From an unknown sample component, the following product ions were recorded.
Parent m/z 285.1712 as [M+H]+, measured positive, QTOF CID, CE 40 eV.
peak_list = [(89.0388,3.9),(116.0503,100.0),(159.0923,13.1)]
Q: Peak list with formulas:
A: 159.0923 C10H11N2+, 116.0503 C8H6N+, 89.0388 C7H5+
Q: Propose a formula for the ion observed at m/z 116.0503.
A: C8H6N+
Q: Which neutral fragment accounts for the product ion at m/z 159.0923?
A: C6H10N2O
Q: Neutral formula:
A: C16H20N4O
Q: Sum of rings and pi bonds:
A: 9
Q: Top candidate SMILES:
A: CN(Cc1ccc(C#N)cc1)Cc1nnc(C(C)(C)C)o1
